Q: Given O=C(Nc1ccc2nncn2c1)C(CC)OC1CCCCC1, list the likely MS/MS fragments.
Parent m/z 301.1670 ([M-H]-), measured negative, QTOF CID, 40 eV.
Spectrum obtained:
(97.066, 7) [C6H9O-] (133.052, 100) [C6H5N4-] (172.039, 2) (201.078, 9) [C10H9N4O-] (219.089, 6) [C10H11N4O2-] (301.168, 19) [C16H21N4O2-]
Ion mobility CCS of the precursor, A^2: 180.1
